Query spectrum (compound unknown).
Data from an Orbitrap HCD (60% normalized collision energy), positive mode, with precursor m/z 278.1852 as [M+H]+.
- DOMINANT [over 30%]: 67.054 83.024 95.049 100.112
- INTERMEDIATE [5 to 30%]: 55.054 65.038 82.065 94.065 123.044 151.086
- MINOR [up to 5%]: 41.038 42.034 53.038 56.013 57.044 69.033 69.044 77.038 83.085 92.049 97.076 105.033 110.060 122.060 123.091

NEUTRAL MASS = 277.1790
PRECURSOR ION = C15H24N3O2+
FRAGMENTS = 151.086 C8H11N2O+; 100.112 C6H14N+; 95.049 C6H7O+; 94.065 C6H8N+; 83.024 C3H3N2O+; 67.054 C5H7+; 65.038 C5H5+; 55.054 C4H7+
FORMULA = C15H23N3O2
RDBE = 6
GROUPS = amide
SMILES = Cc1noc(C2C(C(=O)N3CCCCCC3)C2(C)C)n1
